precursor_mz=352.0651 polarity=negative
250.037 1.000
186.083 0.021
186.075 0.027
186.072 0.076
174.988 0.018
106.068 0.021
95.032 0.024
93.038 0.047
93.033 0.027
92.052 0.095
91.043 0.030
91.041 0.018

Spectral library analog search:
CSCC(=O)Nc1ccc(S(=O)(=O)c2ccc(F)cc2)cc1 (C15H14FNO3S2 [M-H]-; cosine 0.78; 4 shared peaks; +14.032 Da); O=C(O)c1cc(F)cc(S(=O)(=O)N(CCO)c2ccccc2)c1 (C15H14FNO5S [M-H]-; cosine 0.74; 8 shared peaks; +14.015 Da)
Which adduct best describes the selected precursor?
[M-H]-
Determine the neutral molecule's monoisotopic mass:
353.0733
Formula:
C16H16FNO5S
Fragment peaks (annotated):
250.037 C12H9FNO2S-; 91.043 C6H5N-
In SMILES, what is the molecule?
CC(O)CN(c1ccccc1)S(=O)(=O)c1ccc(F)c(C(=O)O)c1
Proper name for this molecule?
2-fluoro-5-[(2-hydroxypropyl)(phenyl)sulfamoyl]benzoic acid
Instrument:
Bruker timsTOF Pro 2
CE:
40 eV
Collision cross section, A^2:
174.3
